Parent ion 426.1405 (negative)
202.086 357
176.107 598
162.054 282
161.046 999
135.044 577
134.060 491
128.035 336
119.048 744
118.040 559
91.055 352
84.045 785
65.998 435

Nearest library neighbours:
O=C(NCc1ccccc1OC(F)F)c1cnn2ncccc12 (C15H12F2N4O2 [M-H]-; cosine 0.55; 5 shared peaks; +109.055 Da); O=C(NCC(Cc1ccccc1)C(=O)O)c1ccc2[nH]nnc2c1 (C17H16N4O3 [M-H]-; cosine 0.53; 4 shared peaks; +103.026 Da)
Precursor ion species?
[M-H]-
Candidate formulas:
C16H22F5N5OS (+2.9 ppm), C14H25ClF2N7O2P (+3.2 ppm), C20H21N5O6 (-3.3 ppm); 86 CHNOPSFCl formulas within 5 ppm
Based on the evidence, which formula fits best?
C20H21N5O6
Assigned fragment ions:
176.107 C11H14NO-; 119.048 C6H5N3-; 84.045 C4H6NO-
Name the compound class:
Amino acids, peptides, and analogues
Moieties:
carboxylic acid; amide; benzene ring; pyrimidine
Q: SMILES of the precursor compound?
Nc1nc(=O)c2c(CCc3ccc(C(=O)NC(CCC(=O)O)C(=O)O)cc3)c[nH]c2[nH]1
Which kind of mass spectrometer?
Orbitrap ID-X
Collision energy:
NCE 60%
